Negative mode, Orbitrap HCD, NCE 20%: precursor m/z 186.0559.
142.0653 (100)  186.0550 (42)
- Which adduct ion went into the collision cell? [M-H]-
- Suggest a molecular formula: C11H9NO2
- Which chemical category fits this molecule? Organoheterocyclic compounds > Indoles and derivatives
- Inferred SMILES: O=C(O)C=Cc1c[nH]c2ccccc12
- Name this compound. 3-Indoleacrylic acid
